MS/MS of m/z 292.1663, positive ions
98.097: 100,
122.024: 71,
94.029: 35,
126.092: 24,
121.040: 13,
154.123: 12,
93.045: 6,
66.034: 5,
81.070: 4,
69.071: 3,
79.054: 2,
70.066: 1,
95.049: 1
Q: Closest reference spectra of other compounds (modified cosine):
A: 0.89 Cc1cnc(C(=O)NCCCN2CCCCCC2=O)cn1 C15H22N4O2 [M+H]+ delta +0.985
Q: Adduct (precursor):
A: [M+H]+
Q: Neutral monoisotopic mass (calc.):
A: 291.1583
Q: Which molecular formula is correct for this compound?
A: C15H21N3O3
Q: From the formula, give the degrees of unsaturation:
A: 7
Q: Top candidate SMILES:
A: O=C(NCCCN1CCCCCC1=O)c1cccnc1O
Q: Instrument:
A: Bruker timsTOF Pro 2
Q: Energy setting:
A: 60 eV
Q: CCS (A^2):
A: 168.8
